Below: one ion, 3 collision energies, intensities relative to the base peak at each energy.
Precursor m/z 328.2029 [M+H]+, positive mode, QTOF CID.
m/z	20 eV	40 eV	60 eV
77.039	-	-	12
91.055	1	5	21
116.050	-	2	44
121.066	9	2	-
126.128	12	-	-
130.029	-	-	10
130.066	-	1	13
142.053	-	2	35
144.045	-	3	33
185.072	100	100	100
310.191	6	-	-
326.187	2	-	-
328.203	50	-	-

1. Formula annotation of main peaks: 185.072 C11H9N2O+; 142.053 C9H6N2+; 126.128 C8H16N+; 77.039 C6H5+
2. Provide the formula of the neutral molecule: C19H25N3O2
3. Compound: 6,6-dimethyl-1-(1-methyl-3-phenyl-1H-pyrazole-4-carbonyl)azepan-4-ol
4. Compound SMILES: Cn1cc(C(=O)N2CCC(O)CC(C)(C)C2)c(-c2ccccc2)n1
